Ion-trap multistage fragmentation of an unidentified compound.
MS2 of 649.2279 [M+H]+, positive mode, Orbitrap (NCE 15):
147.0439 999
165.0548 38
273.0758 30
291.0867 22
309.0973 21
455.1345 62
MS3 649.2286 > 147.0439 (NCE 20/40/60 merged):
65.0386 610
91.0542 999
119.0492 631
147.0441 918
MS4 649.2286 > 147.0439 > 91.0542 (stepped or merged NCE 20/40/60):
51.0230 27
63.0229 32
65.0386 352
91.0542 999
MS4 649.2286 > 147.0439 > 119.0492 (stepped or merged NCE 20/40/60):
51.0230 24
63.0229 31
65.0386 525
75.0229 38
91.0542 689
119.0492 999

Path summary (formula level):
C35H37O12+ -(C26H30O10)-> C9H7O2+ -(C2O2)-> C7H7+
C35H37O12+ -(C26H30O10)-> C9H7O2+ -(CO)-> C8H7O+
From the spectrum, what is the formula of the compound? C35H36O12
Resolved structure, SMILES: CC1CC(OC2OC(COC(=O)C=Cc3ccc(O)cc3)C(OC(=O)C=Cc3ccc(O)cc3)C(O)C2O)Cc2cc(O)cc(O)c21
So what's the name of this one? feroxin B
